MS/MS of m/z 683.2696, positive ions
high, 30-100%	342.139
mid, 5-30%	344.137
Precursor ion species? [2M+H]+
So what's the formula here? C17H19N5OS
Peak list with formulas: 342.139 C17H20N5OS+
Which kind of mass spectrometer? Bruker timsTOF Pro 2
Energy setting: 20 eV
CCS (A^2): 251.3
